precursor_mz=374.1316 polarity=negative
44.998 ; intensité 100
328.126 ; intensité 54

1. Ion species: [M+HCOO]-
2. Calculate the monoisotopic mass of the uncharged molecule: 329.1340
3. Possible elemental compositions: C15H24ClN3OS (+1.6 ppm), C18H17F2N3O (-1.7 ppm), C11H14F3N9 (+3.0 ppm), C11H23NO10 (+3.6 ppm); 24 CHNOPSFCl formulas within 5 ppm
4. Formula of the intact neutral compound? C18H17F2N3O
5. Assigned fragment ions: 328.126 C18H16F2N3O-
6. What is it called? 3,4-DIFLUORO-N-{[1-(PROPAN-2-YL)-1H-INDAZOL-3-YL]METHYL}BENZAMIDE
7. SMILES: CC(C)n1nc(CNC(=O)c2ccc(F)c(F)c2)c2ccccc21
8. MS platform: Orbitrap ID-X
9. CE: NCE 20
